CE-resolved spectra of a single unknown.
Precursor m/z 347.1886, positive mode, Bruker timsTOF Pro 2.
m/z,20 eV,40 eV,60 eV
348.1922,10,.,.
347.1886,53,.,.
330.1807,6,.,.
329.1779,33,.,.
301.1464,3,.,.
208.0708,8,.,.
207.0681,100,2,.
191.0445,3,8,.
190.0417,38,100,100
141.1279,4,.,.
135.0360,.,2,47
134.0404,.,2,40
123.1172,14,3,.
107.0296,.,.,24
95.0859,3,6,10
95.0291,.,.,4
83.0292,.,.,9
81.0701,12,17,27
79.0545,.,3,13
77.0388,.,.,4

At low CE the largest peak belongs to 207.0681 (C9H8FN4O+); by high CE, 190.0417 (C9H5FN3O+) is largest.
Q: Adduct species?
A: [M+H]+
Q: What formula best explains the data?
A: C18H23FN4O2
Q: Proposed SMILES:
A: O=C(NC(CCO)C1CCCCC1)c1cnn(-c2ccc(F)cc2)n1
Q: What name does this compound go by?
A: N-(1-cyclohexyl-3-hydroxypropyl)-2-(4-fluorophenyl)-2H-1,2,3-triazole-4-carboxamide
